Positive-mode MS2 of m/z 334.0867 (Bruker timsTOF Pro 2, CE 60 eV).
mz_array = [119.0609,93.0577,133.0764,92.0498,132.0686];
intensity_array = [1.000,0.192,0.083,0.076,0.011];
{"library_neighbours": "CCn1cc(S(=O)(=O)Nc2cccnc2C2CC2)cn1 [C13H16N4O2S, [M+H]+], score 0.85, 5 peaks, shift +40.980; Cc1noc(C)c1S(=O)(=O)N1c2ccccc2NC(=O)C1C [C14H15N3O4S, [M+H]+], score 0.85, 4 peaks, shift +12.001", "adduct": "[M+H]+", "neutral_mass": "333.0783", "candidate_formulas": "C15H15N3O4S (+3.3 ppm), C13H17FNO6P (+5.0 ppm), C12H19N3O4S2 (-6.8 ppm), C21H10F3N (+8.7 ppm); 80 CHNOPSFCl formulas within 10 ppm", "formula": "C15H15N3O4S", "precursor_ion": "C15H16N3O4S+", "fragments": "133.0764 C8H9N2+; 119.0609 C7H7N2+; 93.0577 C6H7N+; 92.0498 C6H6N+", "smiles": "c1nccc2c1CC(C)N2S(=O)(=O)c1ccc(C(=O)OC)nc1", "name": "methyl 5-({2-methyl-1H,2H,3H-pyrrolo[3,2-c]pyridin-1-yl}sulfonyl)pyridine-2-carboxylate"}
